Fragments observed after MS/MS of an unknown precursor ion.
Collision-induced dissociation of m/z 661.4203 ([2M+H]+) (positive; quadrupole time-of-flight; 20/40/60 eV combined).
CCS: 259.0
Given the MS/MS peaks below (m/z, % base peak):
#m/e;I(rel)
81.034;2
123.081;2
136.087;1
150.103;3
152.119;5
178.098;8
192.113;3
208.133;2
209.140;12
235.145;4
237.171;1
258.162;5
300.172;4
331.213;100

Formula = C18H26N4O2
Smiles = Cc1c(C2C(NC(C)CCc3ccco3)CC(=O)N2C)cnn1C
